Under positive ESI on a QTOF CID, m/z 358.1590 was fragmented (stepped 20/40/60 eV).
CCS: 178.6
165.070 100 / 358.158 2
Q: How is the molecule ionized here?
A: [M+H]+
Q: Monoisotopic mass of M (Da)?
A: 357.1511
Q: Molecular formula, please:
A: C19H23N3O2S
Q: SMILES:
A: CN(C)S(=O)(=O)N1CCN(C2c3ccccc3-c3ccccc32)CC1
